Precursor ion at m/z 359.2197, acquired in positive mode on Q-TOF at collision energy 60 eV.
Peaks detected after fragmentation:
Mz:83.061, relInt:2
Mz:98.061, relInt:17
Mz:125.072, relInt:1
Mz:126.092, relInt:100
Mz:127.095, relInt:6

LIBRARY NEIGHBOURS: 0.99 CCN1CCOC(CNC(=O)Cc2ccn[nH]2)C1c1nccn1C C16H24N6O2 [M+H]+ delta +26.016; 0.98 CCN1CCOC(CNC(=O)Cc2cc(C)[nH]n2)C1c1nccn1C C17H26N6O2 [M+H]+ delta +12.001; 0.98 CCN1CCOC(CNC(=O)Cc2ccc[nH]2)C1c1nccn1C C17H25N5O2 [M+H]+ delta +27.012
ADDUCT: [M+H]+
CANDIDATE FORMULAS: C18H26N6O2 (+2.0 ppm), C20H32F2OS (-4.9 ppm), C13H26F4N6O (+5.6 ppm), C19H31FO5 (-8.7 ppm); 41 CHNOPSFCl formulas within 10 ppm
FORMULA: C18H26N6O2
FRAGMENTS: 126.092 C7H12NO+, 98.061 C5H8NO+
SMILES: CCN1CCOC(CNC(=O)c2cc(C3CC3)[nH]n2)C1c1nccn1C
